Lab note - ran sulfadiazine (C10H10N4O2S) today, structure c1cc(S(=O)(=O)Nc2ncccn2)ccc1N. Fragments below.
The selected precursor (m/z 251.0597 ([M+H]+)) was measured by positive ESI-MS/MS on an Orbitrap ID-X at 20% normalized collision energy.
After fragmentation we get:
92.0494 = 13 = C6H6N+; 94.0651 = 12 = C6H8N+; 96.0555 = 19 = C4H6N3+; 108.0443 = 20; 156.0113 = 100 = C6H6NO2S+; 174.0221 = 7; 251.0597 = 28 = C10H11N4O2S+
